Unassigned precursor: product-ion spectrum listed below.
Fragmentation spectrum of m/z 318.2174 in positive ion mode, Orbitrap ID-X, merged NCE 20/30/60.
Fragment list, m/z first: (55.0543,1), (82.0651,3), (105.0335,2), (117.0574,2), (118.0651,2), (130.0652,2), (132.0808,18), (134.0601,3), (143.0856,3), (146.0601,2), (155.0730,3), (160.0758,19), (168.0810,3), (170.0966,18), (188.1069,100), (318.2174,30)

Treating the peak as [M+H]+ leaves a neutral of 318.2174 - 1.0073 = 317.2101 Da.
Candidates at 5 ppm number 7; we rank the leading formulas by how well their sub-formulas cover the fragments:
C18H27N3O2 -0.6 ppm, 98%
C11H24FN9O +4.2 ppm, 72%
C8H25F2N9O2 +0.6 ppm, 55%
C13H28ClN7 +2.1 ppm, 2%
C11H27N9S -2.8 ppm, 2%
Chosen: C18H27N3O2. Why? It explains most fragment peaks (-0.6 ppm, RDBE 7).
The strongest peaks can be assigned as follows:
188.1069 C12H14NO+, loss of C6H14N2O
170.0966 C12H12N+, loss of C6H16N2O2
160.0758 C10H10NO+, loss of C8H18N2O
155.0730 C11H9N+, loss of C7H19N2O2
132.0808 C9H10N+, loss of C9H18N2O2
Suggested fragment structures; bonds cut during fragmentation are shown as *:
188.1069 *C(=O)c1ccccc1N1CCCCC1
These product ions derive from CN1CCOC(CNC(=O)c2ccccc2N2CCCCC2)C1, molecular formula C18H27N3O2.
